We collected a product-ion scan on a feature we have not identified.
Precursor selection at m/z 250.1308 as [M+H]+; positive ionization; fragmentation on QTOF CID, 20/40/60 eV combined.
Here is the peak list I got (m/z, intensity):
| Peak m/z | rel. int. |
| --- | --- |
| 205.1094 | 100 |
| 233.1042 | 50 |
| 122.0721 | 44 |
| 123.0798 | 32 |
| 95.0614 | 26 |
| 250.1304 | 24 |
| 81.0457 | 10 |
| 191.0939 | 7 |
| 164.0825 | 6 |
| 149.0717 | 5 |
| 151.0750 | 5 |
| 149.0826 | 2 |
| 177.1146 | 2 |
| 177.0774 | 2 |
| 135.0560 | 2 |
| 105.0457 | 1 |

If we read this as [M+H]+, the neutral should be 250.1308 - 1.0073 = 249.1235 Da.
My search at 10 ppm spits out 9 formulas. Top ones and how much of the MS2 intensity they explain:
C8H16FN5O3 -0.8 ppm, 77%
C9H20N3O3P -2.8 ppm, 78%
C11H15N5O2 +3.8 ppm, 100%
C6H15F4N5O +9.0 ppm, 66%
C10H19NO6 +9.2 ppm, 55%
Top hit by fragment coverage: C11H15N5O2 [+3.8 ppm, RDBE 7]
What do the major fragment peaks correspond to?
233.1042 C11H13N4O2+, loss of ammonia (H3N)
205.1094 C10H13N4O+, loss of formamide (or NH3 + CO) (CH3NO)
122.0721 C6H8N3+, loss of C5H8N2O2
95.0614 C5H7N2+, loss of C6H9N3O2
81.0457 C4H5N2+, loss of C7H11N3O2
The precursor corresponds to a C11H15N5O2 species with structure CNc1nc(C)cc(C(=O)NC2(C(N)=O)CC2)n1.
